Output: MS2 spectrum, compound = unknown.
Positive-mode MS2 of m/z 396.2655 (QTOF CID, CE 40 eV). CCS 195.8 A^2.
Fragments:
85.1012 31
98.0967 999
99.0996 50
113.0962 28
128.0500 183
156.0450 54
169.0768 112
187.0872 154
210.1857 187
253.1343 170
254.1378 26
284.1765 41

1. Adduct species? [M+H]+
2. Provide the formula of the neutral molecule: C24H33N3O2
3. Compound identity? N-[1-(3-ethylpentanoyl)azepan-4-yl]-N-methylisoquinoline-1-carboxamide
4. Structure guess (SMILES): CCC(CC)CC(=O)N1CCCC(N(C)C(=O)c2nccc3ccccc23)CC1
